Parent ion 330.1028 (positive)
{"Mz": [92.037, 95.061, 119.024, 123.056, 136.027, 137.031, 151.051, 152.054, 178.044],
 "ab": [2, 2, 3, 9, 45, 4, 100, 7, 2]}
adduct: [M+H]+
formula: C15H15N5O2S
smiles: COc1ncccc1NC(=O)Nc1sc2c(c1C#N)CCNC2
instrument: Bruker timsTOF Pro 2
collision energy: 40 eV
ccs: 186.2
